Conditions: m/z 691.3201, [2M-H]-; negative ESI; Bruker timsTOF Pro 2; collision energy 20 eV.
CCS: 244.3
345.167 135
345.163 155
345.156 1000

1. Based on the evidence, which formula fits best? C17H22N4O4
